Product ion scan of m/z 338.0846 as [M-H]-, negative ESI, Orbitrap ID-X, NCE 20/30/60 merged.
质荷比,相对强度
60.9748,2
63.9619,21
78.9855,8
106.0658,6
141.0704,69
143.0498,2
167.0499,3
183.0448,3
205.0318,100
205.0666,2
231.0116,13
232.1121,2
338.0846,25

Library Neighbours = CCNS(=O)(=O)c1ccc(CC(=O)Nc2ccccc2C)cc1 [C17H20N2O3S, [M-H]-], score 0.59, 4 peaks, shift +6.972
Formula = C19H17NO3S
Smiles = c1(S(=O)(=O)CC(=O)Nc2cccc(C)c2)ccc2ccccc2c1
